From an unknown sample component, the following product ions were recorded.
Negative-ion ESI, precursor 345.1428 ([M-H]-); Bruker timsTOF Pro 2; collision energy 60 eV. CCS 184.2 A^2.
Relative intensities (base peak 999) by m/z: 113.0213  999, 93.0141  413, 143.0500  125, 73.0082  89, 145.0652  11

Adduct [M-H]- -> M = 345.1428 + 1.0073 = 346.1501 Da
formula_candidates=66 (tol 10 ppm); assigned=C19H20F2N2O2; error=+2.3 ppm; rdbe=10
Consistent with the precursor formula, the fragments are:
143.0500 C10H7O-, loss of C9H12F2N2O
113.0213 C6H3F2-, loss of C13H16N2O2
93.0141 C6H2F-, loss of C13H17FN2O2
73.0082 C6H-, loss of C13H18F2N2O2
Substructures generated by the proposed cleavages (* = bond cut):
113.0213 *c1ccc(F)c(F)c1
73.0082 *c1ccccc1*
It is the C19H20F2N2O2 compound drawn as c1(C(NC(=O)CCc2ccccc2C)C(=O)NC)ccc(F)c(F)c1.
